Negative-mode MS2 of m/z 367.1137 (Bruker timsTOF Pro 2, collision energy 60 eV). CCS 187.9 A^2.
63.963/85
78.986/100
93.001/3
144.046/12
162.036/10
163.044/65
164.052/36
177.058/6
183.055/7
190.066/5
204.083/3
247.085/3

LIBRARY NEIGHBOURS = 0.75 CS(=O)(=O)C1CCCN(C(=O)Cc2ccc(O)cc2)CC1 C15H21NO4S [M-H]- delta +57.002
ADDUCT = [M-H]-
CANDIDATE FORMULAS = C17H21FN2O4S (+1.0 ppm), C18H22FO5P (+5.7 ppm), C12H19F3N6O2S (-8.8 ppm); 115 CHNOPSFCl formulas within 10 ppm
FORMULA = C17H21FN2O4S
FRAGMENTS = 183.055 C11H7N2O-; 164.052 C9H7FNO-; 162.036 C9H5FNO-; 144.046 C9H6NO-; 93.001 C2H5O2S-; 78.986 CH3O2S-; 63.963 O2S-
GROUPS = amide; lactam; sulfone; benzene ring; aryl fluoride
NAME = N-cyclopropyl-7-fluoro-N-(1-methanesulfonylpropan-2-yl)-2-oxo-1,2,3,4-tetrahydroquinoline-6-carboxamide
SMILES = CC(CS(C)(=O)=O)N(C(=O)c1cc2c(cc1F)NC(=O)CC2)C1CC1
